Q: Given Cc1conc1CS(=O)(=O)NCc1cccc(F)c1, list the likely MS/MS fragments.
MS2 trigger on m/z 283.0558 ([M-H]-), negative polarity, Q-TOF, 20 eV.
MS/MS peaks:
strong (>30%): 109.045 [C7H6F-] 283.056 [C12H12FN2O3S-] 219.094 188.019 [C7H7FNO2S-]
weak (<5%): 98.060 [C5H8NO-] 187.011 [C7H6FNO2S-] 137.051 95.029 170.007
Collision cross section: 171.8
